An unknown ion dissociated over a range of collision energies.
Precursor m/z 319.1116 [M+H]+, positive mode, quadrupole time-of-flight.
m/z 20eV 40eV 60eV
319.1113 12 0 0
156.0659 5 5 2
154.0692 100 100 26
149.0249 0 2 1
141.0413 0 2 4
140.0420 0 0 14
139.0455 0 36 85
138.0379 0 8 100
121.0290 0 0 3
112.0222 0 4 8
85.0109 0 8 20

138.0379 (C7H8NS+) becomes the base peak at high energy, while 154.0692 (C8H12NS+) holds that role at low energy.
fragments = 154.0692 C8H12NS+; 139.0455 C7H9NS+; 138.0379 C7H8NS+
formula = C16H18N2O3S
smiles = CC(C)c1nc(C(C)NC(=O)c2ccc(C(=O)O)cc2)cs1
